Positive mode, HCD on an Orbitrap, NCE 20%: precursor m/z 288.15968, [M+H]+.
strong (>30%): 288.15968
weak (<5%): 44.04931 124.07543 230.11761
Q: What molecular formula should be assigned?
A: C17H21NO3
Q: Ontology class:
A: Phenylpyrrolidines
Q: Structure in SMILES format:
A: c1cc(C23CCC(=O)C=C2N(C)CC3)cc(OC)c1OC
Q: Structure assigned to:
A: D7-Mesembrenone
